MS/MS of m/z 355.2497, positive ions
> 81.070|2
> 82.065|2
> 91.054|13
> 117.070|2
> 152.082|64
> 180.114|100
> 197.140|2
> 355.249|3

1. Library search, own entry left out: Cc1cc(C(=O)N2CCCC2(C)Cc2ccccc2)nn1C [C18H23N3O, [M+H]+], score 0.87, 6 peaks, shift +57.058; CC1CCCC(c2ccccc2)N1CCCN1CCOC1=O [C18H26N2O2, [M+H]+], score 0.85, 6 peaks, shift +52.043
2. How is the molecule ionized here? [M+H]+
3. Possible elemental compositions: C21H30N4O (+1.3 ppm), C20H35ClN2O (-3.9 ppm), C18H34N4OS (-8.2 ppm); 23 CHNOPSFCl formulas within 10 ppm
4. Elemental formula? C21H30N4O
5. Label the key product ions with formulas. 180.114 C9H14N3O+; 152.082 C7H10N3O+; 91.054 C7H7+
6. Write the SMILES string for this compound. O=c1n(CCCNC2CCC(c3ccccc3)CC2)nc2n1CCCC2
7. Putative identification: 2-{3-[(4-phenylcyclohexyl)amino]propyl}-2H,3H,5H,6H,7H,8H-[1,2,4]triazolo[4,3-a]pyridin-3-one
8. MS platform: Bruker timsTOF Pro 2
9. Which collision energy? 40 eV
10. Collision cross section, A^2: 192.6
